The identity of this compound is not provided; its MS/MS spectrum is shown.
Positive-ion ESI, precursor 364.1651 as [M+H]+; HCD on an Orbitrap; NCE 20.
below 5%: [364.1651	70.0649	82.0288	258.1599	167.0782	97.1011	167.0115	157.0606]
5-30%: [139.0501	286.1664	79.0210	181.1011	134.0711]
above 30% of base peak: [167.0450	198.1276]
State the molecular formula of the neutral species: C21H21N3O3
Elucidated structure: Cn1c(=O)ccn(CC(=O)N2CCCC2c2cccc3ccccc23)c1=O
